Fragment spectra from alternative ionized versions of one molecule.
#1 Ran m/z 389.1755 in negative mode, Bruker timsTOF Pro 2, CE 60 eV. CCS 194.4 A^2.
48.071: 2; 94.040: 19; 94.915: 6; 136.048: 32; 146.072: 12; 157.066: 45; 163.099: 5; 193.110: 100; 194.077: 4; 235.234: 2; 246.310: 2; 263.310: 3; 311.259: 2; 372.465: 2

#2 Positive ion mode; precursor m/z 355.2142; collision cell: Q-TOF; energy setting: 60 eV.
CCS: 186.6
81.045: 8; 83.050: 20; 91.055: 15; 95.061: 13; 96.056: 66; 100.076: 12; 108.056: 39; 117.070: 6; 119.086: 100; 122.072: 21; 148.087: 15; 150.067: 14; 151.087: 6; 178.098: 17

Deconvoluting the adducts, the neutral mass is 354.2061 from 389.1755 as [M+Cl]-; 354.2069 from 355.2142 as [M+H]+.
Best-fit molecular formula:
C20H26N4O2
Which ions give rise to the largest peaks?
from the [M+H]+ precursor, 122.072 C6H8N3+, 119.086 C9H11+, 108.056 C5H6N3+, 96.056 C4H6N3+, 83.050 C5H7O+
Which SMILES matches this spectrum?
Cc1ccc(CCC(=O)NC2CCOCC2Nc2ccncn2)c(C)c1
